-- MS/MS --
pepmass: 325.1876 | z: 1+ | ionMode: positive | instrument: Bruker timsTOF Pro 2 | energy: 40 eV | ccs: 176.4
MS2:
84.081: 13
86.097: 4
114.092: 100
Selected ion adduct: [M+H]+
So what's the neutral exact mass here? 324.1798
Which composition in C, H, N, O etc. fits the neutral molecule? C15H24N4O4
What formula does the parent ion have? C15H25N4O4+
Suggested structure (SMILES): C1(OCc2nc(CC)no2)CN(C(=O)C2COCCN2CC)C1
Common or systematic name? 4-ethyl-3-{3-[(3-ethyl-1,2,4-oxadiazol-5-yl)methoxy]azetidine-1-carbonyl}morpholine
